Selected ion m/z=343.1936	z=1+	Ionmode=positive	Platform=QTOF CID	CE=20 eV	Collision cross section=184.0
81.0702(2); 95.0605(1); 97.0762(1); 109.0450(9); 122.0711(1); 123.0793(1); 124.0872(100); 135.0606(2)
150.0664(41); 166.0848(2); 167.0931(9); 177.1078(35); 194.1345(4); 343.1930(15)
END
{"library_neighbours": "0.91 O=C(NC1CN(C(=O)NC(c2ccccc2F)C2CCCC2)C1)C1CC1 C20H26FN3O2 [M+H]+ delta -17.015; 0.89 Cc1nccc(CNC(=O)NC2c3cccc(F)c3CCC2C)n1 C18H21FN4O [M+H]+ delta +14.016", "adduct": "[M+H]+", "formula": "C19H23FN4O", "fragments": "177.1078 C12H14F+, 150.0664 C7H8N3O+, 124.0872 C6H10N3+", "diagnostic_ions": "109.0450 = fluorobenzyl", "smiles": "Cc1nccc(CNC(=O)NC(c2ccccc2F)C2CCCC2)n1"}
